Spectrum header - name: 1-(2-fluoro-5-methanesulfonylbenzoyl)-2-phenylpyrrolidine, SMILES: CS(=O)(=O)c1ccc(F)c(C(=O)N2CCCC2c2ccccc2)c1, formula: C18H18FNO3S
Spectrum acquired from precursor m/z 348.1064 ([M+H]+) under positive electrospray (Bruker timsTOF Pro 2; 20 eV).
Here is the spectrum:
348.1072/100 = C18H19FNO3S+
201.0027/41 = C8H6FO3S+
131.0865/41
270.0601/12 = C12H13FNO3S+
230.0284/9 = C9H9FNO3S+
218.0297/8 = C8H9FNO3S+
91.0550/2
